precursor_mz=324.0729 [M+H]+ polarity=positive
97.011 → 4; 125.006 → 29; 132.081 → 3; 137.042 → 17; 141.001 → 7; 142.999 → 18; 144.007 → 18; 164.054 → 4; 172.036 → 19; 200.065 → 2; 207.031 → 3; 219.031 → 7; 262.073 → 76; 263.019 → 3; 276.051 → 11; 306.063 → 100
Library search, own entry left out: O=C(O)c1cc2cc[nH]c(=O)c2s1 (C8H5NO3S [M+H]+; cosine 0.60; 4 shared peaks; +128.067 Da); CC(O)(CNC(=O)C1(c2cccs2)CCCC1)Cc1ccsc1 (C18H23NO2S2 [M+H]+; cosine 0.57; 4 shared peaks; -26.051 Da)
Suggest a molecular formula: C15H17NO3S2
Annotation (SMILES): CN(Cc1ccc(S(C)=O)cc1)Cc1csc(C(=O)O)c1
Chemical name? 4-({[(4-methanesulfinylphenyl)methyl](methyl)amino}methyl)thiophene-2-carboxylic acid
Instrument: Bruker timsTOF Pro 2
Which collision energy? 20 eV
Collision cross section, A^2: 161.4
